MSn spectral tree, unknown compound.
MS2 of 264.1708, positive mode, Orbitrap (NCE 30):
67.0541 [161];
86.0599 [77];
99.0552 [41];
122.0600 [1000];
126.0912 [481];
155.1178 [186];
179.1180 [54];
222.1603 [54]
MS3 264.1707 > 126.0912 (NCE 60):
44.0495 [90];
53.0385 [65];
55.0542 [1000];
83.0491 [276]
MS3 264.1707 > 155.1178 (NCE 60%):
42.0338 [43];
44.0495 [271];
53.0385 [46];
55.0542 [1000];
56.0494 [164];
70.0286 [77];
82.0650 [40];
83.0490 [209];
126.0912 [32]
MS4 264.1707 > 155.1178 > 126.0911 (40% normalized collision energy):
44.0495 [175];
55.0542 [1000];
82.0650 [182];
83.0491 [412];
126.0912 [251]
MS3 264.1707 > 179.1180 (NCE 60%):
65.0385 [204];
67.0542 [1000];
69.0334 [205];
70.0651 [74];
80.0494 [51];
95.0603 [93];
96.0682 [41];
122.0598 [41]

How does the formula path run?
C14H22N3O2+ -(C7H10N2O)-> C7H12NO+
C14H22N3O2+ -(C6H7NO)-> C8H15N2O+ -(CH3N)-> C7H12NO+
C14H22N3O2+ -(C4H7NO)-> C10H15N2O+
1. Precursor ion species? [M+H]+
2. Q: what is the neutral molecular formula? C14H21N3O2
3. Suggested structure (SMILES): C1CN(Cc2ncc(C3CC3)o2)C(C)(C)CC(=O)N1
